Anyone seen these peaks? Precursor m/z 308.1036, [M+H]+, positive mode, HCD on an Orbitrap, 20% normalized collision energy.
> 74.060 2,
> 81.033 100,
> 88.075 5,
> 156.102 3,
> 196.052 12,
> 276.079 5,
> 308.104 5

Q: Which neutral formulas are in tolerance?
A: C12H16F3N3OS (-1.0 ppm), C8H15FN7O3P (+1.7 ppm), C16H18ClNO3 (-3.9 ppm), C12H14ClN7O (+4.8 ppm); 23 CHNOPSFCl formulas within 5 ppm
Q: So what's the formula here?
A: C16H18ClNO3
Q: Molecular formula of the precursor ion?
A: C16H19ClNO3+
Q: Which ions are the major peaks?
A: 276.079 C15H15ClNO2+; 196.052 C10H11ClNO+; 156.102 C8H14NO2+; 88.075 C4H10NO+; 81.033 C5H5O+
Q: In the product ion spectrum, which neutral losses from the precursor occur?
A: CH4O (methanol) to 276.079
Q: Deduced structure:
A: c1ccc(Cl)c(CC(=O)N(CCOC)Cc2ccoc2)c1
